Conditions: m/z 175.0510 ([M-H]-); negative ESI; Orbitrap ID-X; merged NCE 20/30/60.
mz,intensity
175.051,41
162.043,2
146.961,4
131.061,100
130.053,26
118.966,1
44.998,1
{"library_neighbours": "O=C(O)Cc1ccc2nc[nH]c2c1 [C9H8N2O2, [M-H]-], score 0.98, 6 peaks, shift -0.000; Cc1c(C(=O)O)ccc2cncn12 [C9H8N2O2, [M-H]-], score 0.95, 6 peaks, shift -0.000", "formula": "C9H8N2O2", "precursor_ion": "C9H7N2O2-", "fragments": "131.061 C8H7N2-, 130.053 C8H6N2-", "smiles": "Cc1nc2ccc(C(=O)O)cc2[nH]1"}
